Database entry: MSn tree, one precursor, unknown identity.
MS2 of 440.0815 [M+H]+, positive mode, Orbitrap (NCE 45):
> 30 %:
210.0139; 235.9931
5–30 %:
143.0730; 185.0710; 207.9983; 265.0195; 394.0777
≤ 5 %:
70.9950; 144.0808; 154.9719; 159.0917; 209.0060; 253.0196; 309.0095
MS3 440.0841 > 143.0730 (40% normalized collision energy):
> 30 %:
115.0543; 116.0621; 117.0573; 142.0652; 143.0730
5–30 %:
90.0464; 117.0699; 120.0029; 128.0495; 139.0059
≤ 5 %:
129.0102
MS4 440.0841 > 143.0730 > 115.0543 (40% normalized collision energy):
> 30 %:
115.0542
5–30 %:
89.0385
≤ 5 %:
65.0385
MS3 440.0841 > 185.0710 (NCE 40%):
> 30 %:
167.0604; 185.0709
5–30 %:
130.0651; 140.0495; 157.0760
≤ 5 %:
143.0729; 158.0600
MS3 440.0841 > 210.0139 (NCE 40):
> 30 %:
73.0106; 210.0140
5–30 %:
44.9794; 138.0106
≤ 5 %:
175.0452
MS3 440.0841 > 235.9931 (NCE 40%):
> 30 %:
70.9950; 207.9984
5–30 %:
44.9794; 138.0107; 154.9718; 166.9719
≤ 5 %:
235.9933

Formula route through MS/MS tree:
C22H19ClN3O3S+ -(C12H10ClN2O3S)-> C10H9N+ -(CH2N)-> C9H7+
C22H19ClN3O3S+ -(C11H10ClNO2S)-> C11H9N2O+
C22H19ClN3O3S+ -(C12H10N2O3)-> C10H9ClNS+
C22H19ClN3O3S+ -(C11H12N2O2)-> C11H7ClNOS+
Formula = C22H18ClN3O3S
Smiles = Cc1nc(-c2ccccc2Cl)sc1C(=O)NC(Cc1c[nH]c2ccccc12)C(=O)O
